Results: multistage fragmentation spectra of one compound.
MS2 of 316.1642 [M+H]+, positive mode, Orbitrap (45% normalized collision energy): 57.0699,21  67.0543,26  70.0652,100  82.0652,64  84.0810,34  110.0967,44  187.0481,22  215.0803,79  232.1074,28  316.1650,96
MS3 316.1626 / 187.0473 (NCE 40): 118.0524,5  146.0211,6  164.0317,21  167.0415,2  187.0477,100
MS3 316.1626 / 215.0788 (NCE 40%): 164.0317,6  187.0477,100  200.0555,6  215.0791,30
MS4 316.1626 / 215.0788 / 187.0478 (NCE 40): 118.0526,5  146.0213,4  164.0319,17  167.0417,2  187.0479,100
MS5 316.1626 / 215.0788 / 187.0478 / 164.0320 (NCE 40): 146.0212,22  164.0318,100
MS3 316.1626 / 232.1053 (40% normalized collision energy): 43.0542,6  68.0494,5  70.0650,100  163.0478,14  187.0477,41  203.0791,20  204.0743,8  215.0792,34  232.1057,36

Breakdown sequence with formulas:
C15H21F3N3O+, minus C7H15NO gives C8H6F3N2+
C15H21F3N3O+, minus C5H11NO gives C10H10F3N2+, minus C2H4 gives C8H6F3N2+
C15H21F3N3O+, minus C5H8O gives C10H13F3N3+
- Predicted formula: C15H20F3N3O
- Predicted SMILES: FC(F)(F)c1ccnc(NC2CCN(C3CCOCC3)C2)c1
